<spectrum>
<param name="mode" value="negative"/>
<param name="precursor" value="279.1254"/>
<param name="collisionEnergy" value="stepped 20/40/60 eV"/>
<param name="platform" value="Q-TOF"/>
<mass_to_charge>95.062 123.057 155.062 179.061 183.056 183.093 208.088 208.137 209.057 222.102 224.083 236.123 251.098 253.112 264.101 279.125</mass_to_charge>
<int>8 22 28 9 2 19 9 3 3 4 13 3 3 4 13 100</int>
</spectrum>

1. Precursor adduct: [M-H]-
2. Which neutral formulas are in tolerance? C16H16N4O (+0.9 ppm), C16H24S2 (+2.6 ppm), C10H18F2N4O3 (-7.2 ppm), C10H21ClN4O3 (+8.8 ppm), C12H22ClFN2O2 (-9.7 ppm); 20 CHNOPSFCl formulas within 10 ppm
3. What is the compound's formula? C16H16N4O
4. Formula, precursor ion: C16H15N4O-
5. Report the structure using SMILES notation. C#CCNC(=O)NC(C)c1ccc(-c2cncnc2)cc1
